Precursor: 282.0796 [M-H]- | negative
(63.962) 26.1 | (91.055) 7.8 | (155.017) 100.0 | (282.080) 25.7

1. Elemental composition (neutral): C13H17NO4S
2. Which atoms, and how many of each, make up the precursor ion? C13H16NO4S-
3. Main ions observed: 155.017 C7H7O2S-, 91.055 C7H7-, 63.962 O2S-
4. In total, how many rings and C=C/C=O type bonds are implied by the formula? 6
5. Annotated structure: Cc1ccc(S(=O)(=O)N2CCCCC2C(=O)O)cc1
6. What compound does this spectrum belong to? 1-(Toluene-4-sulfonyl)-piperidine-2-carboxylic acid
7. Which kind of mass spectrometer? Orbitrap ID-X
8. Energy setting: merged NCE 20/30/60
